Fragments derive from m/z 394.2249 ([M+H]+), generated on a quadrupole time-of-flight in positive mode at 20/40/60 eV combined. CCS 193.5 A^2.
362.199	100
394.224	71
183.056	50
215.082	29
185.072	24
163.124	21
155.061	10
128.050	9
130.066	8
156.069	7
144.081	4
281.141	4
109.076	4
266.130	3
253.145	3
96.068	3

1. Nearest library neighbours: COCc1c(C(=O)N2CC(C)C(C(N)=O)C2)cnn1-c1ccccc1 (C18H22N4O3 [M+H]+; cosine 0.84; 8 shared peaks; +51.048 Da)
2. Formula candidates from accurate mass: C17H30F3N5S (+0.6 ppm), C22H27N5O2 (+2.9 ppm), C14H32ClN9S (-3.5 ppm), C15H32FN7S2 (+8.0 ppm), C14H26F3N9O (-9.2 ppm); 46 CHNOPSFCl formulas within 10 ppm
3. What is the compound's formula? C22H27N5O2
4. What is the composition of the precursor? C22H28N5O2+
5. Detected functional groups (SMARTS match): amide, methoxy, benzene ring, piperidine, imidazole, pyrazole
6. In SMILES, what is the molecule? COCc1c(C(=O)N2CCC(Cc3nccn3C)CC2)cnn1-c1ccccc1
